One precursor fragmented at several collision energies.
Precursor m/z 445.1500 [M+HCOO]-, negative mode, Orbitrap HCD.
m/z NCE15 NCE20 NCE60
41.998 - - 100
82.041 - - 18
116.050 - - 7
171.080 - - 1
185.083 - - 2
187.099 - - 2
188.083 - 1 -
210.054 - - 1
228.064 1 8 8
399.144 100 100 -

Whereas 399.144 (C21H18F3N4O-) is the most intense fragment under gentle conditions, 41.998 (CNO-) prevails under harsh ones.
Question: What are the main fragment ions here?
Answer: 399.144 C21H18F3N4O-, 82.041 C3H4N3-, 41.998 CNO-
Question: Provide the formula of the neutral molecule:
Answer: C21H19F3N4O
Question: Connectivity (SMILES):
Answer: Cc1nc(C(NC(=O)C2CC2c2ccc(C(F)(F)F)cc2)c2ccccc2)n[nH]1
